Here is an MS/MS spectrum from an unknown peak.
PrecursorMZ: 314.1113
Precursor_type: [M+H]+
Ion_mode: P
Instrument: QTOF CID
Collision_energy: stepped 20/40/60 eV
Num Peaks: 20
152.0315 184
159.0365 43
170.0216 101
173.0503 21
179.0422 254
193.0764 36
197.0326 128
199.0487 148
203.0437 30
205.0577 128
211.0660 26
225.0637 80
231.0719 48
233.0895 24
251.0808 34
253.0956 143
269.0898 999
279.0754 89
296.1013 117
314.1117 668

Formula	C14H14F3N3O2
Smiles	OC1(C(N)=O)CCCN(c2ccc(C(F)(F)F)c(C#N)c2)C1
